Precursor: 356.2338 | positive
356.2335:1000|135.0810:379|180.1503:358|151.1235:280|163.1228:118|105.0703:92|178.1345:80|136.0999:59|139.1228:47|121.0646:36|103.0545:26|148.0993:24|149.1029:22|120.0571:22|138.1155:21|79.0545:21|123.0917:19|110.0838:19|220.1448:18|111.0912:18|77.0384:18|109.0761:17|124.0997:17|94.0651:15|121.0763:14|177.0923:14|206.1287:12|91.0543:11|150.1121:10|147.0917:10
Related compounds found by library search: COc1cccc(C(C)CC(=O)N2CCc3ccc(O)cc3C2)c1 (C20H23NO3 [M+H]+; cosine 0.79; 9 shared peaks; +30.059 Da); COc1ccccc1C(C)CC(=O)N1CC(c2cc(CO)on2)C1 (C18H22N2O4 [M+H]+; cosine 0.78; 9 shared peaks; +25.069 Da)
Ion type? [M+H]+
Give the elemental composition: C21H29N3O2
Which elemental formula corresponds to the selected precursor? C21H30N3O2+
Name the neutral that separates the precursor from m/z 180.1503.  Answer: C11H12O2
Rings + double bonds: 9
Proposed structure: COc1cccc(C(C)CC(=O)N2CCc3c(nc(C(C)C)n3C)C2)c1
Which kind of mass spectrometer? Bruker timsTOF Pro 2
Which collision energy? stepped 20/40/60 eV
Collision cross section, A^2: 179.6
